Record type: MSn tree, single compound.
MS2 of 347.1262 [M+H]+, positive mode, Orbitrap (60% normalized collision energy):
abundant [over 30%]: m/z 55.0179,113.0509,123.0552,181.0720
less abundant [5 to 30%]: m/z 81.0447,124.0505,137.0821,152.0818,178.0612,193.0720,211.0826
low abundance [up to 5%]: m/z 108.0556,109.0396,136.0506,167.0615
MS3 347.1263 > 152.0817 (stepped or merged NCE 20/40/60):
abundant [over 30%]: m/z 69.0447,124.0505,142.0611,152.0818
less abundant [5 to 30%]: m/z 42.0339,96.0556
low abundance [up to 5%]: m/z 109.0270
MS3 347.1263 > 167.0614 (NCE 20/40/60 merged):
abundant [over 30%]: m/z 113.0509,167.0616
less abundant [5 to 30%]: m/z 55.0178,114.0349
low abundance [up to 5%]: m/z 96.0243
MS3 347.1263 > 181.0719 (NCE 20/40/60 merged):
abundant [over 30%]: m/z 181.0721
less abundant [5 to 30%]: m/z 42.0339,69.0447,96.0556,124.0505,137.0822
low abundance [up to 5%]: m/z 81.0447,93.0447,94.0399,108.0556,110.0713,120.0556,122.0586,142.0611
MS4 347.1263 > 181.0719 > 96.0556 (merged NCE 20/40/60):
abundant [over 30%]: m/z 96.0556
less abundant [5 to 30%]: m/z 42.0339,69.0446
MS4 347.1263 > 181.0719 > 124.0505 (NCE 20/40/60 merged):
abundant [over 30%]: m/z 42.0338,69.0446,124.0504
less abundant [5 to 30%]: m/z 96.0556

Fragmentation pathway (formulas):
C15H16FN6O3+ -(C7H8N4O2)-> C8H8FN2O+
C15H16FN6O3+ -(C8H7FN2O)-> C7H9N4O2+ -(C2H3NO)-> C5H6N3O+
- What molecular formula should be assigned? C15H15FN6O3
- Deduced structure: Cn1c(=O)c2c(ncn2CCC(=O)Nc2ccncc2F)n(C)c1=O
